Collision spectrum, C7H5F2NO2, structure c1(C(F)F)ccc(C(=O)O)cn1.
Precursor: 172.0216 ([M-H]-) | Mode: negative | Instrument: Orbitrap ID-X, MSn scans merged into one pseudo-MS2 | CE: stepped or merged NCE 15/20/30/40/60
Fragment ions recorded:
strong (>30%): 88.019 [C6H2N-] 128.032 [C6H4F2N-]
medium (5-30%): 94.030 [C5H4NO-] 172.021 [C7H4F2NO2-]
weak (<5%): 41.003 50.003 58.010 61.008 [C5H-] 92.014 [C5H2NO-] 108.025 [C6H3FN-]
